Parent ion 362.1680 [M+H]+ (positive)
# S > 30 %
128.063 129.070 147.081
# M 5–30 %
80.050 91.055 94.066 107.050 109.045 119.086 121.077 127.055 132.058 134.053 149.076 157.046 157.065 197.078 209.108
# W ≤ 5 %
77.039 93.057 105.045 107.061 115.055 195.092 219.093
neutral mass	361.1602
candidate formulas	C19H21F2N3O2 (+1.5 ppm), C12H18F3N9O (+5.8 ppm), C11H22F3N5O5 (+9.5 ppm); 67 CHNOPSFCl formulas within 10 ppm
formula	C19H21F2N3O2
fragments	197.078 C11H11F2O+; 149.076 C10H10F+; 109.045 C7H6F+; 94.066 C6H8N+; 91.055 C7H7+
groups	amide, benzene ring, pyrazole
smiles	c1(C2CC2C(=O)NC2CCCc3cc(OC(F)F)ccc32)cnn(C)c1
instrument	Bruker timsTOF Pro 2
collision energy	60 eV
ccs	180.0
